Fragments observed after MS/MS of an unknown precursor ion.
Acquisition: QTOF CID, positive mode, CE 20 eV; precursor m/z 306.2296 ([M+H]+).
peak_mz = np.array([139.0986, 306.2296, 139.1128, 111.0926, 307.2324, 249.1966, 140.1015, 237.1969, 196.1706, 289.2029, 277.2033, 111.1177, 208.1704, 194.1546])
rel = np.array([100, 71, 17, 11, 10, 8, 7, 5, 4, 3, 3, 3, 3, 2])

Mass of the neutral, [M+H]+ basis: 306.2296 - 1.0073 = 305.2223 Da
Note: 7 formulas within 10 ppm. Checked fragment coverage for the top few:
C13H28FN5O2 -1.2 ppm, 31%
C16H27N5O +2.5 ppm, 90%
C14H32N3O2P -2.9 ppm, 28%
C16H35NS2 +4.0 ppm, 5%
C13H31N5OS -8.5 ppm, 20%
Highest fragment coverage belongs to C16H27N5O, which deviates by +2.5 ppm and has RDBE 6.
Key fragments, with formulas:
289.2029 C16H25N4O+, loss of ammonia (H3N)
277.2033 C15H25N4O+, loss of CH3N
237.1969 C14H25N2O+, loss of C2H3N3
196.1706 C12H22NO+, loss of C4H6N4
139.1128 C9H15O+, loss of C7H13N5
139.0986 C6H11N4+, loss of C10H17NO
111.0926 C6H11N2+, loss of C10H17N3O
Substructures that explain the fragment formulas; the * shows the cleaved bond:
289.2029 *CC(C(=O)N1CCCn2nncc2C1)C1CCCCCC1
277.2033 *C(C(=O)N1CCCn2nncc2C1)C1CCCCCC1
237.1969 *CCCN(C*)C(=O)C(CN)C1CCCCCC1
139.1128 *C(=O)C(*)C1CCCCCC1
It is 3-amino-2-cycloheptyl-1-{4H,5H,6H,7H,8H-[1,2,3]triazolo[1,5-a][1,4]diazepin-5-yl}propan-1-one, C16H27N5O; SMILES string NCC(C(=O)N1CCCn2nncc2C1)C1CCCCCC1.
